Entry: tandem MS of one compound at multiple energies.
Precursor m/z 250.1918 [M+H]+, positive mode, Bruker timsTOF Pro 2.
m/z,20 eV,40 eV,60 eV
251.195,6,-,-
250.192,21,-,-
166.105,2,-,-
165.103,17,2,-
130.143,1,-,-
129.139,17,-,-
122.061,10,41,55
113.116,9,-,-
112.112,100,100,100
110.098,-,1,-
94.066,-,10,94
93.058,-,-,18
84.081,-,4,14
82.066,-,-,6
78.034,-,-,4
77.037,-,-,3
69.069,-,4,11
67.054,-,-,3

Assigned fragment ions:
165.103 C9H13N2O+, 129.139 C7H17N2+, 122.061 C7H8NO+, 112.112 C7H14N+, 94.066 C6H8N+, 93.058 C6H7N+, 84.081 C5H10N+, 69.069 C5H9+
Determine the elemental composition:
C14H23N3O
Compound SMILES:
Cc1ccc(O)c(CNCCN2CCCCC2)n1
